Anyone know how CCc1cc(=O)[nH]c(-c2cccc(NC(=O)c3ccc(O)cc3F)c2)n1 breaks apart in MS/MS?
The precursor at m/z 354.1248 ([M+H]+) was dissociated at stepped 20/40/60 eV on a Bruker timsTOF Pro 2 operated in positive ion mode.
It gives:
mz: [83.0291,98.0602,111.0244,113.0401,117.0451,119.0609,139.0196,145.0403,216.1135,257.0724,354.1254]
abundance: [6,25,4,3,5,7,59,5,11,4,100]
ann: ["C5H4F+",null,"C6H4FO+","C6H6FO+",null,null,"C7H4FO2+",null,"C12H14N3O+",null,"C19H17FN3O3+"]
